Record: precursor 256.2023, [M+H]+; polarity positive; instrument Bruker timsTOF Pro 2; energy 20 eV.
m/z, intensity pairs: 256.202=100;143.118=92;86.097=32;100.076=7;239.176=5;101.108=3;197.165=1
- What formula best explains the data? C13H25N3O2
- Which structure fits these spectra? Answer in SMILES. CC(=O)N1CCCN(C(=O)C(N)CC(C)C)CC1
